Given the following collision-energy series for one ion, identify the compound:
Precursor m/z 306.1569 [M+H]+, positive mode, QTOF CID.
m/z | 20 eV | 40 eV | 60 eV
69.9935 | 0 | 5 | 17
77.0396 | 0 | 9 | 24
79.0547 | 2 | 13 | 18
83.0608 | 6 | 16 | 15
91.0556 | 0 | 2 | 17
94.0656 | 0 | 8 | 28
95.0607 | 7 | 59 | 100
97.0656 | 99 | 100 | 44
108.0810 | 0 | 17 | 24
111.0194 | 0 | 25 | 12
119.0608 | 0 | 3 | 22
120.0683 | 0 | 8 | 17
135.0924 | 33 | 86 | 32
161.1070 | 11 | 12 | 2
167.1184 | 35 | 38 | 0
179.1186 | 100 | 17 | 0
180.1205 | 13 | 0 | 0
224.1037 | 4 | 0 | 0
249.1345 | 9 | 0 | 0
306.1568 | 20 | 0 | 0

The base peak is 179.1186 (C10H15N2O+) when the collision energy is low and 95.0607 (C5H7N2+) when it is high.
Question: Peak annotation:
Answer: 179.1186 C10H15N2O+, 167.1184 C9H15N2O+, 161.1070 C10H13N2+, 135.0924 C8H11N2+, 120.0683 C7H8N2+, 119.0608 C7H7N2+, 111.0194 C4H3N2O2+, 108.0810 C7H10N+
Question: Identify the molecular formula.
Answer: C14H19N5O3
Question: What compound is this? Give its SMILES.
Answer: Cc1nonc1C(=O)NCC1CCCOC1c1cnn(C)c1
